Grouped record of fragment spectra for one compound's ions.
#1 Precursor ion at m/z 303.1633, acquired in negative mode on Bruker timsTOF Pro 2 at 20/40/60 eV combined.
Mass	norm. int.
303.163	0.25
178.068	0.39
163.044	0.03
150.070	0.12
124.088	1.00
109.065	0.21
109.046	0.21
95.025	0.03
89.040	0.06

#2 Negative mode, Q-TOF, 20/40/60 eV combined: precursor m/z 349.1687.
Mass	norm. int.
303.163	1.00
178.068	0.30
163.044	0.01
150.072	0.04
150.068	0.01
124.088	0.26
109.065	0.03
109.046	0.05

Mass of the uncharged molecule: 304.1706 from 303.1633 as [M-H]-; 304.1705 from 349.1687 as [M+HCOO]-.
1. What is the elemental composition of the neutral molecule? C16H21FN4O
2. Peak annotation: from the [M+HCOO]- precursor, 303.163 C16H20FN4O-; 178.068 C10H9FNO-; 150.072 C9H9FN-; 124.088 C6H10N3-; 109.046 C7H6F-
3. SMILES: CCc1nn(C)cc1NC(=O)NC(C)c1ccc(C)c(F)c1
4. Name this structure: 3-(3-ethyl-1-methyl-1H-pyrazol-4-yl)-1-[(1R)-1-(3-fluoro-4-methylphenyl)ethyl]urea
